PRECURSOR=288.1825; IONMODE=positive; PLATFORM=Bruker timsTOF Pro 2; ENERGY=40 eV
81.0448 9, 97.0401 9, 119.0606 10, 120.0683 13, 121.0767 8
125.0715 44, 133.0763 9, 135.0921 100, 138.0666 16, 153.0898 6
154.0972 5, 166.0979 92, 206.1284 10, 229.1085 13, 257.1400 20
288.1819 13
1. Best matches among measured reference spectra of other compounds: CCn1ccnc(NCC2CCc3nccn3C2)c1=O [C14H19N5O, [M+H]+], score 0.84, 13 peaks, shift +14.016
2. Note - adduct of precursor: [M+H]+
3. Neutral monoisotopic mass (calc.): 287.1746
4. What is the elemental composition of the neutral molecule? C15H21N5O
5. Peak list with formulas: 257.1400 C14H17N4O+; 229.1085 C12H13N4O+; 166.0979 C8H12N3O+; 138.0666 C6H8N3O+; 135.0921 C8H11N2+; 125.0715 C6H9N2O+; 120.0683 C7H8N2+; 119.0606 C7H7N2+
6. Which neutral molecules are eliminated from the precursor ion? CH5N (methylamine) to 257.1400
7. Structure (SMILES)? CCn1ccnc(N(C)CC2CCc3nccn3C2)c1=O
